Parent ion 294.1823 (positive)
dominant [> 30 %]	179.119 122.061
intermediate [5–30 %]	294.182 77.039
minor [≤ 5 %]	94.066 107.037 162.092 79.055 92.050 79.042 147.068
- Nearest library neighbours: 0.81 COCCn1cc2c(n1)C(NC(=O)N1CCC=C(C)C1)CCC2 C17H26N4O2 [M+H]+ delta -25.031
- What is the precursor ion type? [M+H]+
- Formula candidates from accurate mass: C14H28ClNO3 (-2.6 ppm), C15H23N3O3 (+3.7 ppm), C13H25F2N3S (+4.4 ppm), C12H27N3O3S (-7.8 ppm), C8H20FN9O2 (+9.0 ppm); 14 CHNOPSFCl formulas within 10 ppm
- Give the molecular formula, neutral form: C15H23N3O3
- Major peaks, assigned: 179.119 C10H15N2O+; 162.092 C10H12NO+; 122.061 C7H8NO+; 107.037 C6H5NO+; 94.066 C6H8N+; 92.050 C6H6N+; 79.042 C5H5N+; 77.039 C6H5+
- How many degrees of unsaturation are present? 6
- Report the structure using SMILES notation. CCC(NCc1cccc(OC)n1)C(=O)N1CCOCC1
- Instrument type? Bruker timsTOF Pro 2
- Energy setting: stepped 20/40/60 eV
